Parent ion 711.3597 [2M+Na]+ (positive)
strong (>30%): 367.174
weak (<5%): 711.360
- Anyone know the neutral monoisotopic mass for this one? 344.1848
- What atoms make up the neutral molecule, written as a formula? C18H24N4O3
- Ring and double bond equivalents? 9
- Instrument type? Bruker timsTOF Pro 2
- Which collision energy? 20 eV
- CCS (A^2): 261.7
